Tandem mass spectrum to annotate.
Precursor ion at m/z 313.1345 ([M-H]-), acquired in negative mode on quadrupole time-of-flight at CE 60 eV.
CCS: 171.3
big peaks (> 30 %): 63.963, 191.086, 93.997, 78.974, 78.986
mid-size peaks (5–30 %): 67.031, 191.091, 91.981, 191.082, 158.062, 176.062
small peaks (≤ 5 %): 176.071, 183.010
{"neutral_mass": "314.1413", "precursor_ion": "C13H21N4O3S-", "fragments": "191.086 C7H15N2O2S-, 93.997 CH4NO2S-, 78.986 CH3O2S-, 78.974 HNO2S-, 63.963 O2S-", "formula": "C13H22N4O3S", "rdbe": "5", "groups": "amide, sulfonamide, piperidine, pyrazole", "smiles": "CC(C(=O)N1CCCC(CNS(C)(=O)=O)C1)n1cccn1", "name": "N-({1-[2-(1H-pyrazol-1-yl)propanoyl]piperidin-3-yl}methyl)methanesulfonamide"}
